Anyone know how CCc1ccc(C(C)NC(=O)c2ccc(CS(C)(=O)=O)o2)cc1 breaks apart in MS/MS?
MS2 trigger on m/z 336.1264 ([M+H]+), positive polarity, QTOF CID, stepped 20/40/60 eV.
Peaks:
133.102 100 "C10H13+"; 105.071 53 "C8H9+"; 124.040 19 "C6H6NO2+"; 91.055 7 "C7H7+"; 204.034 7 "C7H10NO4S+"; 79.055 5 "C6H7+"; 103.055 4 "C8H7+"; 77.039 3 "C6H5+"; 96.045 2 "C5H6NO+"; 79.018 2 "C5H3O+".
